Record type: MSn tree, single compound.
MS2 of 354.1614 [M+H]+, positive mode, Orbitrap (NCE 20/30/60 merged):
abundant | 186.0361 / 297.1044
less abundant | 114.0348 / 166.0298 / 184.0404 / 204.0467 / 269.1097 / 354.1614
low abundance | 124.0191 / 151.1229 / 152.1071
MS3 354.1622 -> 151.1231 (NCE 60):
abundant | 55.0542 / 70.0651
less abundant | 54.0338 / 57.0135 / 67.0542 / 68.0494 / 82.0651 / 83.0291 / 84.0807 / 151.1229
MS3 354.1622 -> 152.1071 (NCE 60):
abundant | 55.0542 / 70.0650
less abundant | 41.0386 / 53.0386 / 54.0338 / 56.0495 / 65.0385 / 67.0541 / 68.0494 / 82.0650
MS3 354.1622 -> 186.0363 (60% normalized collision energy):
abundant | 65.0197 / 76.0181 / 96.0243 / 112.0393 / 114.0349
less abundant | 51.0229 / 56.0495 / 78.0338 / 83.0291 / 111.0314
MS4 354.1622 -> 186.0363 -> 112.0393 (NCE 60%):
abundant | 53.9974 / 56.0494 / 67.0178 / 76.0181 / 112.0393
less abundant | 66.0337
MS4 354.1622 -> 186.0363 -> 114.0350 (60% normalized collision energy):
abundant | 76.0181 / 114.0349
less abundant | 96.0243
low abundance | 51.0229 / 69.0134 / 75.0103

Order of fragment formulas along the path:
C17H22F2N3O3+ -(C8H7F2NO3)-> C9H15N2+
C17H22F2N3O3+ -(C8H8F2N2O2)-> C9H14NO+
C17H22F2N3O3+ -(C9H16N2O)-> C8H6F2NO2+
- Empirical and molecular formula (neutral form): C17H21F2N3O3
- Which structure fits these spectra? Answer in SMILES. O=C(NC1CC1)C1CCCN(C(=O)c2cccnc2OCC(F)F)C1
